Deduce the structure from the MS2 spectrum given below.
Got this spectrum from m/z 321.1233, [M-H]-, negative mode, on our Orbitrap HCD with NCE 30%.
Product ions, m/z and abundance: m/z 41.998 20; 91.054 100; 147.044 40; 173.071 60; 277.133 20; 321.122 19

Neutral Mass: 322.1317
Precursor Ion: C19H17N2O3-
Fragments: 173.071 C10H9N2O-; 147.044 C9H7O2-; 91.054 C7H7-
Diagnostic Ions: 41.998 = cyanate
Formula: C19H18N2O3
Name: EiM08-36796
Smiles: Cn1ccc2cc(C(=O)NC(Cc3ccccc3)C(=O)O)ccc21
